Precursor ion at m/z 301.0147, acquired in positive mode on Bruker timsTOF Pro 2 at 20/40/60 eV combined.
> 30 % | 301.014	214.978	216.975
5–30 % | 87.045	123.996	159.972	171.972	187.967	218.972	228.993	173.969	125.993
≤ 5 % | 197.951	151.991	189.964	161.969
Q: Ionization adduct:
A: [M+H]+
Q: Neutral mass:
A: 300.0068
Q: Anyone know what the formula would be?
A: C12H10Cl2N2O3
Q: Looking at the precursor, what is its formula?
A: C12H11Cl2N2O3+
Q: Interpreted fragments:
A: 228.993 C9H7Cl2N2O+, 214.978 C8H5Cl2N2O+, 197.951 C8H2Cl2NO+, 87.045 C4H7O2+
Q: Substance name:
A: methyl 3-(6,8-dichloro-4-oxo-3,4-dihydroquinazolin-3-yl)propanoate
Q: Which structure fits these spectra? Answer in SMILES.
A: COC(=O)CCn1cnc2c(Cl)cc(Cl)cc2c1=O
